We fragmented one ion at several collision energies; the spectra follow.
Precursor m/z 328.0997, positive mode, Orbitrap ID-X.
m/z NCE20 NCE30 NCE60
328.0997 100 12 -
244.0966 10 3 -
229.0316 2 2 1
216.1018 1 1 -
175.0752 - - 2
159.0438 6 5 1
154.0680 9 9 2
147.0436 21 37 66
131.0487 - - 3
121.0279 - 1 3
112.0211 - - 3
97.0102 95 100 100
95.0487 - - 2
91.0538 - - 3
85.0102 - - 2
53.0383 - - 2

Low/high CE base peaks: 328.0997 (C18H18NO3S+) / 97.0102 (C5H5S+).
Anyone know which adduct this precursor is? [M+H]+
Assigned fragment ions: 147.0436 C9H7O2+; 97.0102 C5H5S+
Molecular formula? C18H17NO3S
Tentative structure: CCCN(Cc1ccsc1)C(=O)c1cc(=O)c2ccccc2o1
